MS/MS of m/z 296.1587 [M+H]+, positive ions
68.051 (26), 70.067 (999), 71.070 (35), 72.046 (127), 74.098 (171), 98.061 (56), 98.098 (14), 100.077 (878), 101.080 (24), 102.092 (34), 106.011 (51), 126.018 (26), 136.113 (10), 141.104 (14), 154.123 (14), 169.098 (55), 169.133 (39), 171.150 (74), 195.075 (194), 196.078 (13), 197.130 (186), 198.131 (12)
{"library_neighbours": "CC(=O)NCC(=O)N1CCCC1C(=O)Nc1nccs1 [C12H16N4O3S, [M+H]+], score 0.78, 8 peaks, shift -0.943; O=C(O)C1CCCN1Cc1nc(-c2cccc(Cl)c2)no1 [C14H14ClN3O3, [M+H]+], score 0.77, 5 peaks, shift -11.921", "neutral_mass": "295.1508", "formula": "C12H20F3N3O2", "fragments": "195.075 C7H10F3N2O+, 100.077 C5H10NO+, 70.067 C4H8N+", "groups": "amide, urea, pyrrolidine, trifluoromethyl", "smiles": "CCN(CC)C(=O)C1CCCN1C(=O)NCC(F)(F)F", "instrument": "Bruker timsTOF Pro 2", "collision_energy": "40 eV", "ccs": "163.3"}
